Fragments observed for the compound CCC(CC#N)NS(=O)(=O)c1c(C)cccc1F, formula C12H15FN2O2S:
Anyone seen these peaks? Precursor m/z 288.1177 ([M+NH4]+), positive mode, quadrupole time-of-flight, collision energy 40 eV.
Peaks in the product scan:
83.0302|13
89.0405|3
97.0444|3 "C6H6F+"
109.0458|100 "C7H6F+"
125.0402|2
137.0515|27
173.0069|20 "C7H6FO2S+"
230.0659|3 "C10H13FNO2S+"
CCS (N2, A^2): 164.1
